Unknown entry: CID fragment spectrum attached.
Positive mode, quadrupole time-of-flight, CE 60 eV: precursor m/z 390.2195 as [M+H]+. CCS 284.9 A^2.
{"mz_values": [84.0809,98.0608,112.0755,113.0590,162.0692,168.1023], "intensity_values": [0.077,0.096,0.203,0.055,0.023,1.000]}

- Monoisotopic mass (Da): 389.2115
- Best-matching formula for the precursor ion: C21H29FN3O3+
- Assigned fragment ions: 168.1023 C9H14NO2+, 112.0755 C6H10NO+, 98.0608 C5H8NO+, 84.0809 C5H10N+
- Formula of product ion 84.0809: C5H10N+
- Anyone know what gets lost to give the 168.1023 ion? C12H15FN2O
- Substructure-indicative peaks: 84.0809 = tetrahydropyridinium (piperidine type)
- Neutral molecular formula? C21H28FN3O3
- DBE: 9
- What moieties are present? amide; benzene ring; piperidine; aryl fluoride
- Identify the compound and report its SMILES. CCC(=O)N1CCCCC1C(=O)N1CCC(C(=O)Nc2ccc(F)cc2)CC1
